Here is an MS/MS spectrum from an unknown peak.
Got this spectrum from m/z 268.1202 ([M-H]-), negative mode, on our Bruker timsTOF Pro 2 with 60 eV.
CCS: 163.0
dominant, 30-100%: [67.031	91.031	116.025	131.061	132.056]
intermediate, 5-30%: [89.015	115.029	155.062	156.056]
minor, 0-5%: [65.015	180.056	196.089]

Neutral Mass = 269.1277
Precursor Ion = C14H14N5O-
Fragments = 132.056 C7H6N3-; 131.061 C8H7N2-; 116.025 C6H2N3-; 91.031 C5H3N2-; 67.031 C3H3N2-
Formula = C14H15N5O
Rdbe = 10
Groups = alcohol; aniline nitrogen; nitrile; pyridine; pyrazole
Smiles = Cc1nc(NC2CC(O)C2n2cccn2)ccc1C#N
